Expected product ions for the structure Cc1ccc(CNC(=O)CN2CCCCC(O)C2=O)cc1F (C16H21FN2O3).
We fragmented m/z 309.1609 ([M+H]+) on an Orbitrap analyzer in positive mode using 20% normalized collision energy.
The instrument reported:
       idx         mz      Abund      label
-------------------------------------------
         1   114.0912          9   C6H12NO+
         2   142.0862         40  C7H12NO2+
         3   170.0813        100  C8H12NO3+
         4   210.1645          2
